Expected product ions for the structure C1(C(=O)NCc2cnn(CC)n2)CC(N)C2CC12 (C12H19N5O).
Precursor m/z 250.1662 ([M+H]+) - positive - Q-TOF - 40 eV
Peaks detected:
77.040 (13), 79.055 (23), 82.041 (23), 107.050 (2), 110.072 (100)
Ion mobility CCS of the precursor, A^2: 165.8
